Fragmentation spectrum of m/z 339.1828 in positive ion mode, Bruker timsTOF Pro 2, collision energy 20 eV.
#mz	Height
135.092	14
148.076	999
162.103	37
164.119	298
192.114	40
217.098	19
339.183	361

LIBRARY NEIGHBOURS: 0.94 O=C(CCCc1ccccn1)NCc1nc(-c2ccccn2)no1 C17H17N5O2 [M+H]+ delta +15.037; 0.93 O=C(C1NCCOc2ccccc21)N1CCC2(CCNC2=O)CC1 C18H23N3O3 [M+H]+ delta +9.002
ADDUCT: [M+H]+
NEUTRAL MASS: 338.1743
CANDIDATE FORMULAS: C13H24F2N4O4 (-3.1 ppm), C19H22N4O2 (+3.7 ppm), C14H28FN2O4P (-4.6 ppm), C14H22F4N4O (+7.5 ppm); 36 CHNOPSFCl formulas within 10 ppm
FORMULA: C19H22N4O2
SMILES: C1CNC(C(=O)N2CCN(C)c3ncccc3C2)c2ccccc2O1
